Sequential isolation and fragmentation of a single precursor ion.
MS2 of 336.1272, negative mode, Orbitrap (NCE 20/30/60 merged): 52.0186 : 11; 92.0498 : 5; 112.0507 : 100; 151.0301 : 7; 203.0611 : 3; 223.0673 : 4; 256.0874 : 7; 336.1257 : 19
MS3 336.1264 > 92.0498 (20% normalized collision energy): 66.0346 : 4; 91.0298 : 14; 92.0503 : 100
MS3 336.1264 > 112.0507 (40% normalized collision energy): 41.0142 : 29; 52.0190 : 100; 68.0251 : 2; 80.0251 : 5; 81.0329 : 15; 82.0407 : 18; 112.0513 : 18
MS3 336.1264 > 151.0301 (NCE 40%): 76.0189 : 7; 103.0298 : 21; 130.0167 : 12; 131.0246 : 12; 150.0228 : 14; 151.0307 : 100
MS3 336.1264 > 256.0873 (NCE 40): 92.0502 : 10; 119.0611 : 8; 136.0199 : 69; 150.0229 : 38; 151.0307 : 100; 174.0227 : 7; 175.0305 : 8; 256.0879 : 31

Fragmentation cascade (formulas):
C15H16F2N5O2- -(C9H10F2N4O2)-> C6H6N-
C15H16F2N5O2- -(C11H10F2N2O)-> C4H6N3O-
By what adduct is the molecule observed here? [M-H]-
Which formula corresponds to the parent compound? C15H17F2N5O2
Q: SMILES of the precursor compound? Fc1cccc(F)c1NC(=O)N1CCC(n2cc(COC)nn2)C1
